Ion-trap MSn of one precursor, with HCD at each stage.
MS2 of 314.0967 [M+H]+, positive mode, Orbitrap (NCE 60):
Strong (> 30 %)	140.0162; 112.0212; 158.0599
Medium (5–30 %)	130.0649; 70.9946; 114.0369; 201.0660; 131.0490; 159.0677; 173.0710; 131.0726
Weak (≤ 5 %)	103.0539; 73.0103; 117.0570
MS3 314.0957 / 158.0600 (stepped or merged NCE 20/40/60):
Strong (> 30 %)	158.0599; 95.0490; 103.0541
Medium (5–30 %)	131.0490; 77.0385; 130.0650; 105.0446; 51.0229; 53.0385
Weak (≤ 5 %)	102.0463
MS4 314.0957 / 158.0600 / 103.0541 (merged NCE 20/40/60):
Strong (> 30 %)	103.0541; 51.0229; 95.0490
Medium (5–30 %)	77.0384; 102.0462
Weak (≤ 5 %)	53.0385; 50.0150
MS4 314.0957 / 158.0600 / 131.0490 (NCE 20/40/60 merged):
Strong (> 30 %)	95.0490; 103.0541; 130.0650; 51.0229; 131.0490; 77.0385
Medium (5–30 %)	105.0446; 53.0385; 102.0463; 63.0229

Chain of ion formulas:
C16H16N3O2S+, minus C6H8N2OS gives C10H8NO+, minus C2HNO gives C8H7+
C16H16N3O2S+, minus C6H8N2OS gives C10H8NO+, minus CHN gives C9H7O+
Question: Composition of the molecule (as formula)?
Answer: C16H15N3O2S
Question: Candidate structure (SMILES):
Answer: c1cc(-c2ccco2)ncc1CNC(=O)c1sc(C)nc1C
